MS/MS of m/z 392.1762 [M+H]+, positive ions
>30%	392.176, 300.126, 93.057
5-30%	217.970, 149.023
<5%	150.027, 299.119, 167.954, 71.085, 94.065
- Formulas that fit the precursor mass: C26H21N3O (+1.2 ppm), C12H27F2N5O5S (-3.0 ppm), C10H30ClN9OS2 (-3.6 ppm), C14H29F3N3O2PS (+4.9 ppm); 52 CHNOPSFCl formulas within 5 ppm
- What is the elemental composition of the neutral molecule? C26H21N3O
- Product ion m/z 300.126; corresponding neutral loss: C6H6N
- What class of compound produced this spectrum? Indoles and derivatives
- Compound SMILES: O=C1N(c2ccccc2)c2ccccc2C1(Cc1ccncc1)Cc1ccncc1
- What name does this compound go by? Linopirdine
- Which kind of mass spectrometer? Orbitrap ID-X
- CE: 20% (normalized)
